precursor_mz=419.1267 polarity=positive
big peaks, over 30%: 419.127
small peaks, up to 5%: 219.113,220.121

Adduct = [M+H]+
Formula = C20H22N2O6S
Precursor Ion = C20H23N2O6S+
Smiles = COc1cc(NS(=O)(=O)c2ccc3c(c2)OCCO3)ccc1N1CCCCC1=O
Instrument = Orbitrap ID-X
Collision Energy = NCE 20%
